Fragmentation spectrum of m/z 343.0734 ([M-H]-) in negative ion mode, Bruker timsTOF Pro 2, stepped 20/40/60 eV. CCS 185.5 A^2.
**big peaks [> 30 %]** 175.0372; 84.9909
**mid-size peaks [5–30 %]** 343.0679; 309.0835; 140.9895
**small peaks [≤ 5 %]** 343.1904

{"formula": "C15H15F3N2O2S", "fragments": "175.0372 C8H6F3O-; 84.9909 CF3O-", "name": "N-[1-(1,3-thiazol-2-yl)propyl]-2-[3-(trifluoromethoxy)phenyl]acetamide", "smiles": "CCC(NC(=O)Cc1cccc(OC(F)(F)F)c1)c1nccs1"}
